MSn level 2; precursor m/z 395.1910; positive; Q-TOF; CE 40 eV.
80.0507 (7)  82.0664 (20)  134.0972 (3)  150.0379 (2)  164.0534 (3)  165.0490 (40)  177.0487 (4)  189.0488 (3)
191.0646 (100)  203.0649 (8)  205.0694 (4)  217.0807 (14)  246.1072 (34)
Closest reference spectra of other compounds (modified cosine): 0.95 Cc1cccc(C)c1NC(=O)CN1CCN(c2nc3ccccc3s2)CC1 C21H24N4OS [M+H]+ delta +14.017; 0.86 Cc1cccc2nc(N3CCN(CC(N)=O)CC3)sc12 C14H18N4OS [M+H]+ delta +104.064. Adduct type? [M+H]+. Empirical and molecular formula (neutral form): C22H26N4OS. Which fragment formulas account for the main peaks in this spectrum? 246.1072 C13H16N3S+; 217.0807 C12H13N2S+; 191.0646 C10H11N2S+; 165.0490 C8H9N2S+; 82.0664 C5H8N+. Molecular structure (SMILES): Cc1ccc2sc(N3CCN(CC(=O)Nc4c(C)cccc4C)CC3)nc2c1. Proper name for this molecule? N-(2,6-dimethylphenyl)-2-[4-(5-methyl-1,3-benzothiazol-2-yl)piperazin-1-yl]acetamide.
